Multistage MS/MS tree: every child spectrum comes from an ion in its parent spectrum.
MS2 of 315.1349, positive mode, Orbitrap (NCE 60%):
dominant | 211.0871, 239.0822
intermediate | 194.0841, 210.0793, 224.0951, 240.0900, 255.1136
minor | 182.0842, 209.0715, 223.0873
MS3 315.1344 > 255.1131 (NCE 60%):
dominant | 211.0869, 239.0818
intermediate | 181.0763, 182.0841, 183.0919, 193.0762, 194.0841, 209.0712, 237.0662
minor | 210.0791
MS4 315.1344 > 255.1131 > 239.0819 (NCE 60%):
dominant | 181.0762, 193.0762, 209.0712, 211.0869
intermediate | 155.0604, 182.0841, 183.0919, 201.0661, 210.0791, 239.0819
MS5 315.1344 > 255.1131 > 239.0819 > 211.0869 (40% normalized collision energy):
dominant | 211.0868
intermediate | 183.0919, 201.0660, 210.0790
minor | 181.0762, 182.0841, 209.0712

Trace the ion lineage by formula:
C17H19N2O4+ -(C2H4O2)-> C15H15N2O2+ -(CH4)-> C14H11N2O2+ -(CO)-> C13H11N2O+
Question: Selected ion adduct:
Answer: [M+H]+
Question: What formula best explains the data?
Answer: C17H18N2O4
Question: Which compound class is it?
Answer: Pyridoindoles
Question: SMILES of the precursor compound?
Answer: CCc1c(C(=O)OC)ncc2[nH]c3cc(OC)c(OC)cc3c12
Question: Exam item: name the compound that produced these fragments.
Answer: DMCM
